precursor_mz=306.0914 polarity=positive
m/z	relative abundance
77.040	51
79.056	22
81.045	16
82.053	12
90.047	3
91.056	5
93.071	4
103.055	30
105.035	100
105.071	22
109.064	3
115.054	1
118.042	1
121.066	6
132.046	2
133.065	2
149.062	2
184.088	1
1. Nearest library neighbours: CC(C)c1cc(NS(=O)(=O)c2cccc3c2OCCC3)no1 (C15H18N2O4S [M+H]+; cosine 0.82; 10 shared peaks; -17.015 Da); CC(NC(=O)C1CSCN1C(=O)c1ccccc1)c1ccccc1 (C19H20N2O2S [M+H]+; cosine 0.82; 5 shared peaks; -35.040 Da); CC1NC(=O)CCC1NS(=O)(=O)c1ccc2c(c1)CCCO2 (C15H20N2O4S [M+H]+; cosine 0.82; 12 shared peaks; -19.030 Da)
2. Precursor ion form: [M+H]+
3. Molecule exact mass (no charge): 305.0834
4. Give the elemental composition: C14H15N3O3S
5. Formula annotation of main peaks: 105.035 C7H5O+, 103.055 C8H7+, 77.040 C6H5+
6. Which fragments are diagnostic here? 91.056 = benzyl/tropylium, 77.040 = phenyl
7. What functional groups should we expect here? sulfonamide; benzene ring
8. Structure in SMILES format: Cc1cnc(NS(=O)(=O)c2cccc3c2OCCC3)cn1
9. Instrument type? Bruker timsTOF Pro 2
10. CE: 60 eV
11. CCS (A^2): 167.2
